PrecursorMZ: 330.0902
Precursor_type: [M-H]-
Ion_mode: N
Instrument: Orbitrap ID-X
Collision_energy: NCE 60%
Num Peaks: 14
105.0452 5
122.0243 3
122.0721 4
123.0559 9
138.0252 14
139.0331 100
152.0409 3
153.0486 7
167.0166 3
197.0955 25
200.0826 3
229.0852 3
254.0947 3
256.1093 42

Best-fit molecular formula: C16H17N3O3S. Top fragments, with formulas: 153.0486 C7H9N2S-, 152.0409 C7H8N2S-, 139.0331 C6H7N2S-, 138.0252 C6H6N2S-, 105.0452 C6H5N2-. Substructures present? ester; amide; methoxy; thioether; benzene ring; pyrimidine. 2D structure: COC(=O)c1cccc(NC(=O)CSc2cc(C)nc(C)n2)c1.
